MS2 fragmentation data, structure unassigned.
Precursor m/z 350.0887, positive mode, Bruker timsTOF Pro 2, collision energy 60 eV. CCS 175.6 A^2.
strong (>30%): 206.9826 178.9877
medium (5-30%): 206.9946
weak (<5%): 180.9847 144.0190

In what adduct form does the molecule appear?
[M+H]+
Enter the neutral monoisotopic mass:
349.0805
Annotate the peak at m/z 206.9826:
C8H3ClF3O+
MolecularFormula:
C14H15ClF3N3O2
Which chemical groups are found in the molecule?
amide; urea; benzene ring; trifluoromethyl; aryl chloride
Write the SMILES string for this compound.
NC(=O)N1CCCN(C(=O)c2cc(Cl)cc(C(F)(F)F)c2)CC1
